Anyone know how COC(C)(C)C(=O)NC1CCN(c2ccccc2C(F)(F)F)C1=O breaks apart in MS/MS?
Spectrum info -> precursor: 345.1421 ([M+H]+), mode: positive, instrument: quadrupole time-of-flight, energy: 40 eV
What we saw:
Major [over 30%]:
73.066 154.047 174.053 208.058 228.064 285.122
Moderate [5 to 30%]:
205.078 225.084
